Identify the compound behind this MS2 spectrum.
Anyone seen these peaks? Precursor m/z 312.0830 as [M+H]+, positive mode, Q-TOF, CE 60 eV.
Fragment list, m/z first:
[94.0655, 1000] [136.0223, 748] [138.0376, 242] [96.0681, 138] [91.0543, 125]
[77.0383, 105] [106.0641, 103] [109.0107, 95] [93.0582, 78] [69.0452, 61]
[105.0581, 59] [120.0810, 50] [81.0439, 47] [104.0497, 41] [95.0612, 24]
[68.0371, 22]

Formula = C13H17N3O2S2
Smiles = CCn1cc(S(=O)(=O)N(C)c2ccccc2SC)cn1
